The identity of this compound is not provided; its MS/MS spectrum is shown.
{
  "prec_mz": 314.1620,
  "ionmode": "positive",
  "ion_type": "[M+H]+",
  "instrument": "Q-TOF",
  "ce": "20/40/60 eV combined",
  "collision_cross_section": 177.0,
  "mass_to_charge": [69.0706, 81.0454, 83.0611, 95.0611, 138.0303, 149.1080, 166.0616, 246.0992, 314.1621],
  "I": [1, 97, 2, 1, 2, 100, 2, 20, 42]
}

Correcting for [M+H]+, the parent compound comes out at 314.1620 - 1.0073 = 313.1547 Da.
27 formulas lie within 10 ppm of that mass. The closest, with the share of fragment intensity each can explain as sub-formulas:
C13H20FN5O3 -0.9 ppm, 100%
C14H24N3O3P -2.6 ppm, 100%
C16H19N5O2 +2.7 ppm, 100%
C11H20ClN9 +5.4 ppm, 100%
Tie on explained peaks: C16H19N5O2 vs C11H20ClN9. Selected C16H19N5O2 at +2.7 ppm, RDBE 10.
Fragment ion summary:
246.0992 C11H12N5O2+, loss of C5H8
149.1080 C9H13N2+, loss of C7H7N3O2
81.0454 C4H5N2+, loss of C12H15N3O2
Portions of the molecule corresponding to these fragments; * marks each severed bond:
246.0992 *n1ccc(Cn2c(=O)c(C#N)cn(CC)c2=O)n1
149.1080 *Cc1ccn(C2CCCC2)n1
81.0454 *Cc1ccn(*)n1
Match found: C16H19N5O2 / CCn1cc(C#N)c(=O)n(Cc2ccn(C3CCCC3)n2)c1=O
